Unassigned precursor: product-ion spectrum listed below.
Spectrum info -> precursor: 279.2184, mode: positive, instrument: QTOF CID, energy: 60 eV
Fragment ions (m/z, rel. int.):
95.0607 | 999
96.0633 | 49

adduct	[M+H]+
formula	C15H26N4O
smiles	CC1CC(C)(C)CCC1NC(=O)NCc1nccn1C
